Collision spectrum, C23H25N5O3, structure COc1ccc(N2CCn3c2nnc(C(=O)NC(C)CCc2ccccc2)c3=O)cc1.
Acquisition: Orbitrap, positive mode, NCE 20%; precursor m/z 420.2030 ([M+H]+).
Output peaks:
288.1092:2[C13H14N5O3+] 289.0930:24 420.2023:100[C23H26N5O3+]
